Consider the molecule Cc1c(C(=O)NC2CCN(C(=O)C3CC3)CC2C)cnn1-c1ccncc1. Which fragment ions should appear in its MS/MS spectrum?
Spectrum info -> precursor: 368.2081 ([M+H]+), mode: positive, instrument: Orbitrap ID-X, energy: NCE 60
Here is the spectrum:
<mzs>69.0333 70.0649 98.0962 131.0601 145.0396 186.0662 203.0928 214.0978</mzs>
<intensities>0.077 0.059 0.066 0.031 0.118 1.000 0.042 0.033</intensities>
<label>"C4H5O+" "C4H8N+" "C6H12N+" "" "C8H5N2O+" "C10H8N3O+" "C10H11N4O+" "C12H12N3O+"</label>
